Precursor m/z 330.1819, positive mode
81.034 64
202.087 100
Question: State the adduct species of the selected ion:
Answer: [M+H]+
Question: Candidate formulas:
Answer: C18H23N3O3 (+2.1 ppm), C15H27ClF3NO (+3.9 ppm), C10H27N5O5S (+4.1 ppm), C16H20FN7 (-5.5 ppm); 35 CHNOPSFCl formulas within 10 ppm
Question: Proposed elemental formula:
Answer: C18H23N3O3
Question: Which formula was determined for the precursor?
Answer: C18H24N3O3+
Question: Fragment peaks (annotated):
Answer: 202.087 C12H12NO2+, 81.034 C5H5O+
Question: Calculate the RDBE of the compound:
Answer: 9
Question: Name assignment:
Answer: 1-[(furan-2-yl)methyl]-2,5-dimethyl-N-(2-oxoazepan-3-yl)-1H-pyrrole-3-carboxamide
Question: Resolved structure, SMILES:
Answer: Cc1cc(C(=O)NC2CCCCNC2=O)c(C)n1Cc1ccco1
Question: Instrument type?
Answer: Bruker timsTOF Pro 2
Question: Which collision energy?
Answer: 20/40/60 eV combined
Question: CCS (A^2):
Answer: 183.1
